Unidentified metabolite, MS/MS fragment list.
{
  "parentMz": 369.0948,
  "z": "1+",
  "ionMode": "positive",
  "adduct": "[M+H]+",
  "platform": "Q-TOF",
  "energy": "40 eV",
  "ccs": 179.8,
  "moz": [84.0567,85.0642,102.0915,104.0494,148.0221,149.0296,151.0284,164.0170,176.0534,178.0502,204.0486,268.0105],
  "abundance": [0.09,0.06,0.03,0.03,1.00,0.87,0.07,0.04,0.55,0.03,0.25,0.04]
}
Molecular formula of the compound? C16H20N2O4S2. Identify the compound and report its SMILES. CC(C(=O)NCC1CCCO1)S(=O)(=O)Cc1nc2ccccc2s1.
